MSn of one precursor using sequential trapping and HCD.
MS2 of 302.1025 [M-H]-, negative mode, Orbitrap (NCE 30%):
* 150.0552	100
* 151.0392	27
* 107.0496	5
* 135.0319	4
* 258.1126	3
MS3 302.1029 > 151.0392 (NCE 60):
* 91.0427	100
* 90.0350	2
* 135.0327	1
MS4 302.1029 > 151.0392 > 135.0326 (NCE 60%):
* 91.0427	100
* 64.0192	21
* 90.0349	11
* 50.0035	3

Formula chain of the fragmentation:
C16H16NO5- -(C8H9NO2)-> C8H7O3-
What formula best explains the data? C16H17NO5
Structural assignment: COC(=O)c1ccc(NC(=O)C2CC=CCC2C(=O)O)cc1
